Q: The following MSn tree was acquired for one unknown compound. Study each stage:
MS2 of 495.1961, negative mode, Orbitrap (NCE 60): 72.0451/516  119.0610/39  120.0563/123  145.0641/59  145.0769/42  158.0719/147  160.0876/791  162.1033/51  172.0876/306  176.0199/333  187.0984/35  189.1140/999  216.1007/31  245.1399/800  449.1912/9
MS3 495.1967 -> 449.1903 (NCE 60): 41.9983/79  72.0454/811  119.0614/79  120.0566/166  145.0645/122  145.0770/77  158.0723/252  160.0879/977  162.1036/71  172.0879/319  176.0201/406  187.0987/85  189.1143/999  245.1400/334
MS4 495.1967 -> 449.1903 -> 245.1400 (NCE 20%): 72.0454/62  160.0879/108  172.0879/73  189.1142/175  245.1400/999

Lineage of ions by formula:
C22H26F3N6O4- -(CH2O2)-> C21H24F3N6O2- -(C8H7F3N2O)-> C13H17N4O-
What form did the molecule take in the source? [M+HCOO]-. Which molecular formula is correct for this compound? C21H25F3N6O2. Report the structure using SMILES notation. CCC(=O)N1CCC(Nc2ncnc3c2CN(c2cnc(OC)c(C(F)(F)F)c2)CC3)C1. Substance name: Leniolisib.
